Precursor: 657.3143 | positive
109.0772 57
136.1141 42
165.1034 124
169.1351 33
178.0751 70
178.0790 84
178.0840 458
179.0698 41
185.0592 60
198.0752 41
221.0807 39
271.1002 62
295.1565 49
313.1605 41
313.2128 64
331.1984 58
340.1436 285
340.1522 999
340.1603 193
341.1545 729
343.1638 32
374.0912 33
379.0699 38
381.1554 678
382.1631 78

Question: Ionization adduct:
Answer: [2M+Na]+
Question: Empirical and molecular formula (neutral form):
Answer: C18H23NO4
Question: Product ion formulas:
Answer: 340.1522 C18H23NNaO4+; 198.0752 C9H12NO4+; 185.0592 C12H9O2+; 179.0698 C10H11O3+; 178.0840 C8H13NNaO2+
Question: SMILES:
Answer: Cc1ccccc1C(CC(=O)O)NC(=O)C1CC12CCOCC2
Question: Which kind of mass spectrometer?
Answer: Bruker timsTOF Pro 2
Question: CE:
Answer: 60 eV
Question: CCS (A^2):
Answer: 254.5
